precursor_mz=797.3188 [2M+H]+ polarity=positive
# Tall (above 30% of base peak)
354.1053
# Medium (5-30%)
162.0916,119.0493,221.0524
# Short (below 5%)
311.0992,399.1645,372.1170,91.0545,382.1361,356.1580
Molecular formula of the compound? C21H20F2N4O2
Q: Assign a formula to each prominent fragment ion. 354.1053 C19H14F2N3O2+; 311.0992 C18H13F2N2O+; 221.0524 C11H7F2N2O+; 162.0916 C10H12NO+; 119.0493 C8H7O+
Identify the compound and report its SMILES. CCNC(=O)c1cccc(CNC(=O)c2nn(-c3c(F)cccc3F)cc2C)c1
Instrument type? Bruker timsTOF Pro 2
Collision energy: 60 eV
CCS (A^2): 260.7
